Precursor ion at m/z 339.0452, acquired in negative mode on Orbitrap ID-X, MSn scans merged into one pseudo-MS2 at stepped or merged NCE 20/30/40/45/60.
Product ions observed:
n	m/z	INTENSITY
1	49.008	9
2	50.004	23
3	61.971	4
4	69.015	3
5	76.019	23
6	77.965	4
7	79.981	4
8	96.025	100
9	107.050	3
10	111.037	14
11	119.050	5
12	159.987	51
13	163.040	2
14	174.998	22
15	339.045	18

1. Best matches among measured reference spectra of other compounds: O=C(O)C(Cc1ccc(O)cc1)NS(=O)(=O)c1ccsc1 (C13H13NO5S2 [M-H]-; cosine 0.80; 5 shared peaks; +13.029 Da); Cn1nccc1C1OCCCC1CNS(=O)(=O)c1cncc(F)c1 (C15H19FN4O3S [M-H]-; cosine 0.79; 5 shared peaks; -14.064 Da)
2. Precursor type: [M-H]-
3. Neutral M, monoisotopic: 340.0529
4. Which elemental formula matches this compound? C14H13FN2O5S
5. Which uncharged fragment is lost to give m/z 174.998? C9H8O3
6. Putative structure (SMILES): c1cc(CC(NS(=O)(=O)c2cncc(F)c2)C(=O)O)ccc1O
